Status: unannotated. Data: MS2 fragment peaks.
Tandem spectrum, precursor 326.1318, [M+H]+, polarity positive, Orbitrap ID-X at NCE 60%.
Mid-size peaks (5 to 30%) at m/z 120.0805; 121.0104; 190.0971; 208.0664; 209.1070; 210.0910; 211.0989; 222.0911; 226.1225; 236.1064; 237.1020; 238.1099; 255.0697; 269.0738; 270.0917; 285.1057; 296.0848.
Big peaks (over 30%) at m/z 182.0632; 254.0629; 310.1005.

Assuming [M+H]+, what neutral mass results? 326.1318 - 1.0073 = 325.1245 Da.
With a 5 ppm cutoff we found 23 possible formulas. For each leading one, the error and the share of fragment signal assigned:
C8H17F2N9OS +0.1 ppm, 92%
C18H19N3OS -1.1 ppm, 92%
C10H21ClFN7S -2.0 ppm, 86%
Equal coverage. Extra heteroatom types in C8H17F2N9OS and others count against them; C18H19N3OS stands (-1.1 ppm, RDBE 11).
Taking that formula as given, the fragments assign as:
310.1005 C17H16N3OS+, loss of CH4
296.0848 C16H14N3OS+, loss of C2H6
120.0805 C8H10N+, loss of C10H10N2OS
We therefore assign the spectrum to CNc1nc(-c2ccccc2)c(-c2ncc(C)c(OC)c2C)s1, a compound of formula C18H19N3OS.
